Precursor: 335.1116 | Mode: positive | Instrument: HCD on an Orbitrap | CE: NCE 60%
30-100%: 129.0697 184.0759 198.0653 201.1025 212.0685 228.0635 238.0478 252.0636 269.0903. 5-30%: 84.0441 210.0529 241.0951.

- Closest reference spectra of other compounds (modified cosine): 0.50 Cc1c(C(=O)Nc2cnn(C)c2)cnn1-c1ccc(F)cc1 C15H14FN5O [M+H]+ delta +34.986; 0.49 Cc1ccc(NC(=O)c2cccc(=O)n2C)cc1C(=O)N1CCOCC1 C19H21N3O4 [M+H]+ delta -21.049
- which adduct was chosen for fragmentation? [M+H]+
- What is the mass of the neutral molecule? 334.1041
- Top-ranked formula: C16H13F3N4O
- Elemental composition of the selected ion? C16H14F3N4O+
- Product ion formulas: 269.0903 C13H12F3N2O+; 252.0636 C13H9F3NO+; 238.0478 C12H7F3NO+
- Groups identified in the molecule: nitrile, benzene ring, pyrazole, trifluoromethyl
- Inferred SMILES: Cc1nn(C)c2c1C(c1ccc(C(F)(F)F)cc1)C(C#N)=C(N)O2
- Give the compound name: BQU57
